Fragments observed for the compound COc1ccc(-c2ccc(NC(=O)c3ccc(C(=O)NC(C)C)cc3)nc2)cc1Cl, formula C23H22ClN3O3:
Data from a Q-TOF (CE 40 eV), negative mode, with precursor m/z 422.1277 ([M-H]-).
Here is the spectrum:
(219.011,2); (245.013,100); (406.098,3); (407.104,60)
(422.128,5)
CCS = 222.5
